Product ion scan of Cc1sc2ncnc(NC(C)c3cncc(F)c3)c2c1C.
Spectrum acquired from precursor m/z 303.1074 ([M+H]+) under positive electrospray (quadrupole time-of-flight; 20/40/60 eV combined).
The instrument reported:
n	M/Z	abundance %	Annotation
1	96.025	4	C5H3FN+
2	119.062	2	C7H7N2+
3	120.069	3	C7H8N2+
4	124.057	16	C7H7FN+
5	126.038	3
6	136.022	4
7	148.010	2	C7H4N2S+
8	153.049	3
9	163.033	38	C8H7N2S+
10	180.060	71	C8H10N3S+
11	303.108	100	C15H16FN4S+
Collision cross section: 171.9
